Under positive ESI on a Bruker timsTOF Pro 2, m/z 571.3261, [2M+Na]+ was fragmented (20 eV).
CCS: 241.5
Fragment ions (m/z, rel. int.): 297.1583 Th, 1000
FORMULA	C16H22N2O2
PRECURSOR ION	C32H44N4NaO4+
FRAGMENTS	297.1583 C16H22N2NaO2+
